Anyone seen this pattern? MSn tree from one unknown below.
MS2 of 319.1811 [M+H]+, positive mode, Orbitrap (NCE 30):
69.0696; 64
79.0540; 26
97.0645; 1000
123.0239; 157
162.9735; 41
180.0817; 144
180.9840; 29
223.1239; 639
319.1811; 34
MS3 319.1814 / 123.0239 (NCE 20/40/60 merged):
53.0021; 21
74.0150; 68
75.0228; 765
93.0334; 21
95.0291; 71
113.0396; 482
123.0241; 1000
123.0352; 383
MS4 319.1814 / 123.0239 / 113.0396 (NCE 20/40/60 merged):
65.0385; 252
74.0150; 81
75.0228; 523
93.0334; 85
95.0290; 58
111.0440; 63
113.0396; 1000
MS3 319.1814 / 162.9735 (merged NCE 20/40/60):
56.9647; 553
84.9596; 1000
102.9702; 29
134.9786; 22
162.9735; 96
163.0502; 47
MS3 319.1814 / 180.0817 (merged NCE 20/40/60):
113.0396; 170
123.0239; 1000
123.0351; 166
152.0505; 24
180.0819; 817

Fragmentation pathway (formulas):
C18H24FN2O2+, minus C11H20N2O gives C7H4FO+
C18H24FN2O2+, minus C8H13NO gives C10H11FNO+
{"formula": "C18H23FN2O2", "smiles": "CC1(C)CC1C(=O)N1CCCN(C(=O)c2ccc(F)cc2)CC1"}
